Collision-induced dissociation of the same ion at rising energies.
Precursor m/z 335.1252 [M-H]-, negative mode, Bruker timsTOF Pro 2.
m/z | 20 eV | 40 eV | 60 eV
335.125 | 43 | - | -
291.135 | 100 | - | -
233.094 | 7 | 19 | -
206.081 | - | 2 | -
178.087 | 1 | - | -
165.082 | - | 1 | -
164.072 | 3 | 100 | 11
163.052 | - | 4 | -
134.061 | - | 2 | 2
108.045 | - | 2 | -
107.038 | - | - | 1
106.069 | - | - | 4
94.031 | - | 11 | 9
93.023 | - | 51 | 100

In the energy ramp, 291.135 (C15H19N2O4-) starts as the base peak and 93.023 (C5H3NO-) ends as it.
fragments: 291.135 C15H19N2O4-; 233.094 C12H13N2O3-; 164.072 C9H10NO2-; 94.031 C5H4NO-; 93.023 C5H3NO-
formula: C16H20N2O6
smiles: O=C(O)CC1COCCN1C(=O)c1ccnc(OC2CCOC2)c1
